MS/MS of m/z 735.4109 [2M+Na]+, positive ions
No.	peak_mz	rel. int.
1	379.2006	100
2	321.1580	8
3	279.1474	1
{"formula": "C21H28N2O3", "precursor_ion": "C42H56N4NaO6+", "fragments": "321.1580 C18H22N2NaO2+", "groups": "amide, alcohol, benzene ring, pyrrolidine", "smiles": "CC(C)c1oc(C2CCCN2C(=O)CC(C)(C)O)nc1-c1ccccc1", "instrument": "Bruker timsTOF Pro 2", "collision_energy": "stepped 20/40/60 eV", "ccs": "263.1"}
